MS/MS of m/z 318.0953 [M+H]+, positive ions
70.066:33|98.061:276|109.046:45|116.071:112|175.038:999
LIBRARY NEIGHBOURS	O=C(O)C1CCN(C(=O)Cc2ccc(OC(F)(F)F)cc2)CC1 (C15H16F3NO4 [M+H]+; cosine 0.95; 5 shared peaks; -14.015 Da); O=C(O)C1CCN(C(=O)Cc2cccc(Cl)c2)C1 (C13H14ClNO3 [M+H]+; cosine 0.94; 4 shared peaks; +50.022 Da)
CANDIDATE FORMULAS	C14H14F3NO4 (+1.7 ppm), C8H18F2N5O2PS (-2.1 ppm), C10H16N5O5P (-2.8 ppm), C17H19NOS2 (-8.8 ppm), C13H16FNO7 (-9.6 ppm); 60 CHNOPSFCl formulas within 10 ppm
FORMULA	C14H14F3NO4
PRECURSOR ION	C14H15F3NO4+
FRAGMENTS	116.071 C5H10NO2+, 98.061 C5H8NO+, 70.066 C4H8N+
SMILES	O=C(O)C1CCN(C(=O)Cc2ccc(OC(F)(F)F)cc2)C1
INSTRUMENT	Bruker timsTOF Pro 2
COLLISION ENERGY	40 eV
CCS	169.4
